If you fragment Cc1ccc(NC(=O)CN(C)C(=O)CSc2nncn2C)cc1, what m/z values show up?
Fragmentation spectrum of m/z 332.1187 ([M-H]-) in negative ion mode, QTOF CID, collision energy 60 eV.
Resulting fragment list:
104.051 (163), 106.065 (999), 114.014 (403), 177.100 (58)
Collision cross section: 190.2
